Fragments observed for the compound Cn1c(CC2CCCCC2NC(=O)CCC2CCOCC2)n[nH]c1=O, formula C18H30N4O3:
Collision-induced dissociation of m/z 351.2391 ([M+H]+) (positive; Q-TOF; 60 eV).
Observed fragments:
30-100%: 81.0706 [C6H9+], 112.0518 [C4H6N3O+], 113.0590 [C6H9O2+], 194.1299 [C10H16N3O+] | 5-30%: 79.0549 [C6H7+], 95.0861 [C7H11+], 114.0670 [C4H8N3O+], 126.0669 [C5H8N3O+]
